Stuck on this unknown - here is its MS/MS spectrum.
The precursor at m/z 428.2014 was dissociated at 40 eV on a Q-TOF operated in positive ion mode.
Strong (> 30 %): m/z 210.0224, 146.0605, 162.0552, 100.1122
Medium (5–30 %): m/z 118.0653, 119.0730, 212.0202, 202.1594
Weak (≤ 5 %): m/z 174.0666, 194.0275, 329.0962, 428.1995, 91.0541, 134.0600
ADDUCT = [M+H]+
FORMULA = C23H29N3O3S
SMILES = C1CC(C)CCN1C(CNS(=O)(=O)c1ccc2c(c1)CCC(=O)N2)c1ccccc1
